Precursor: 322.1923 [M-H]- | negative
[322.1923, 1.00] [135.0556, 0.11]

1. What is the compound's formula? C20H25N3O
2. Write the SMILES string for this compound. O=C(Cc1c[nH]c2ccccc12)N1CC(N2CC3CCCC3C2)C1
3. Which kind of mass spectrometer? Orbitrap ID-X
4. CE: 20% (normalized)
